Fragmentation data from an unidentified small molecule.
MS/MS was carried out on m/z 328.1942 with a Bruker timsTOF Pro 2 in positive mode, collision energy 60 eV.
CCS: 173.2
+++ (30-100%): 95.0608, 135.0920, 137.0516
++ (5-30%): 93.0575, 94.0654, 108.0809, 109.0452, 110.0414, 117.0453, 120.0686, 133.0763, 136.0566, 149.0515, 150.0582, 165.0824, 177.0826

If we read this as [M+H]+, the neutral should be 328.1942 - 1.0073 = 327.1869 Da.
Entry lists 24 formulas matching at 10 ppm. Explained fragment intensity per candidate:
C15H23F2N5O -0.4 ppm, 100%
C18H22FN5 +3.1 ppm, 100%
C15H26FN5S -7.2 ppm, 100%
Tied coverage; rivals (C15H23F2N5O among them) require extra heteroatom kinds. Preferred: C18H22FN5, +3.1 ppm, RDBE 10.
Peak-by-peak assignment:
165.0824 C9H10FN2+, loss of C9H13N3
137.0516 C7H6FN2+, loss of C11H17N3
135.0920 C8H11N2+, loss of C10H12FN3
117.0453 C7H5N2+, loss of C11H18FN3
95.0608 C5H7N2+, loss of C13H16FN3
Putative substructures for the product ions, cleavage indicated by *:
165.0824 *c1nc2c(F)cccc2n1CC
137.0516 *c1nc2c(F)cccc2n1*
135.0920 *CCCC(*)c1cnn(C)c1
95.0608 *C(*)c1cnn(C)c1
It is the C18H22FN5 compound drawn as CCn1c(CN2CCCC2c2cnn(C)c2)nc2c(F)cccc21.
